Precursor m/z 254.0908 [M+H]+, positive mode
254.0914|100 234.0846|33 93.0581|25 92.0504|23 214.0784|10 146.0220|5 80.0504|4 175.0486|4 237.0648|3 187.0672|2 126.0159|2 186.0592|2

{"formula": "C12H10F3N3", "fragments": "237.0648 C12H8F3N2+; 234.0846 C12H10F2N3+; 214.0784 C12H9FN3+; 175.0486 C7H6F3N2+; 146.0220 C6H3F3N+; 93.0581 C6H7N+; 92.0504 C6H6N+; 80.0504 C5H6N+", "rdbe": "8", "smiles": "FC(F)(F)c1ccc(NCc2cccnc2)nc1", "instrument": "Bruker timsTOF Pro 2", "collision_energy": "20/40/60 eV combined", "ccs": "157.1"}
